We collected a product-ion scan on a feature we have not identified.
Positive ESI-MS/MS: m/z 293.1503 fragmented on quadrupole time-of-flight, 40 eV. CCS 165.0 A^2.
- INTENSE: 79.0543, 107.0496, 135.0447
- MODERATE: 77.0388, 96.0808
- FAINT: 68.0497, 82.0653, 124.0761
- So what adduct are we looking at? [M+H]+
- Formula, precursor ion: C15H21N2O4+
- What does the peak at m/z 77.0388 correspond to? C6H5+
- What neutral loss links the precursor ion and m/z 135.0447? C7H14N2O2
- Which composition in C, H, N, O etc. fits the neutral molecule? C15H20N2O4
- What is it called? 2-[1-(2-cyclopropylfuran-3-carbonyl)-3-hydroxypiperidin-3-yl]acetamide
- Propose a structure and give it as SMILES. NC(=O)CC1(O)CCCN(C(=O)c2ccoc2C2CC2)C1
